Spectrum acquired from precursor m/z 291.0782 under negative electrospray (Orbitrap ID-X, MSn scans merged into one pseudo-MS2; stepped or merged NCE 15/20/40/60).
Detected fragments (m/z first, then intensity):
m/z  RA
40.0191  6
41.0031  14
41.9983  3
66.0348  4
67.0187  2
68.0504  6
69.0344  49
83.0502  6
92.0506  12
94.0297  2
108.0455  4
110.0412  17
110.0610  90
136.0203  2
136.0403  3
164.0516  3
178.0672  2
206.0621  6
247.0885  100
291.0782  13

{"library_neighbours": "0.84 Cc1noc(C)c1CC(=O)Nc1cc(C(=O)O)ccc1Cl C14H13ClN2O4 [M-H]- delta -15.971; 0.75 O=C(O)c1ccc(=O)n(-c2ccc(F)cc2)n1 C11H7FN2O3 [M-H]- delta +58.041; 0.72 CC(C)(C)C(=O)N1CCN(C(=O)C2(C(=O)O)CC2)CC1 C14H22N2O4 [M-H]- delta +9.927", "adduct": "[M-H]-", "formula": "C14H13FN2O4", "diagnostic_ions": "41.9983 = cyanate", "groups": "carboxylic acid, amide, benzene ring, aryl fluoride", "smiles": "Cc1noc(C)c1CC(=O)Nc1ccc(F)c(C(=O)O)c1"}
